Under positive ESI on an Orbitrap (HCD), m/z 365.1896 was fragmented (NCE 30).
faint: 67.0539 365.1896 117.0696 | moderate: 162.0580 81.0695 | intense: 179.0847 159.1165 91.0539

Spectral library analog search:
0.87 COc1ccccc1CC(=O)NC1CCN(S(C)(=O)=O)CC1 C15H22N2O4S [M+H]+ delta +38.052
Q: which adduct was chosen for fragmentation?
[M+H]+
Which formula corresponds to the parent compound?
C19H28N2O3S
Main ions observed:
179.0847 C6H15N2O2S+, 162.0580 C6H12NO2S+, 159.1165 C12H15+, 91.0539 C7H7+, 81.0695 C6H9+, 67.0539 C5H7+
What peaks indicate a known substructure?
91.0539 = benzyl/tropylium
Which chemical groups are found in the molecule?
amide, sulfonamide, benzene ring, pyrrolidine
SMILES:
CS(=O)(=O)N1CCCC1CNC(=O)C1CCC(c2ccccc2)CC1
